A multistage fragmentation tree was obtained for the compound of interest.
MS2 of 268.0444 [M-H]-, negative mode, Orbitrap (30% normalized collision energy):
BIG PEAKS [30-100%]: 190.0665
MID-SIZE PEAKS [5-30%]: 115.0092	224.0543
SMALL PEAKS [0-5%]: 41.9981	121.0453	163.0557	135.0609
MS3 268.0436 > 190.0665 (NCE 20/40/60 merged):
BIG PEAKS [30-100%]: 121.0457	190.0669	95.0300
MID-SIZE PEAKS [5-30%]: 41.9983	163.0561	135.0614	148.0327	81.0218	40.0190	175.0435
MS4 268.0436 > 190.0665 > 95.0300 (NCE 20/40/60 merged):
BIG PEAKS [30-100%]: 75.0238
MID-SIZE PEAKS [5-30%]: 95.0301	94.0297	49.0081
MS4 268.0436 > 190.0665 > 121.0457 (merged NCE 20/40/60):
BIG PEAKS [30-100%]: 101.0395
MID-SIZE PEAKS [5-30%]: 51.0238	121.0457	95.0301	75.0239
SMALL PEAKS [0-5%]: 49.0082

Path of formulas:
C12H11FNO3S- -(CH2O2S)-> C11H9FNO- -(C5H5NO)-> C6H4F-
C12H11FNO3S- -(CH2O2S)-> C11H9FNO- -(C3H3NO)-> C8H6F-
What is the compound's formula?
C12H12FNO3S
Proposed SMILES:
O=C(O)C1CSC(Cc2ccc(F)cc2)C(=O)N1
